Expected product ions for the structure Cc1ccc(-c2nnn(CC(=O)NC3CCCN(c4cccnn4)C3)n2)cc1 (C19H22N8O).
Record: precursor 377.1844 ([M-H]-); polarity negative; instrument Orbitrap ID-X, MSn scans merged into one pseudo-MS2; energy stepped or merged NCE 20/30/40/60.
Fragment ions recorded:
[41.998]=2
[103.055]=3
[116.050]=75
[118.066]=12
[131.061]=15
[159.067]=15
[173.083]=100
[203.093]=10
[217.072]=6
[377.184]=30
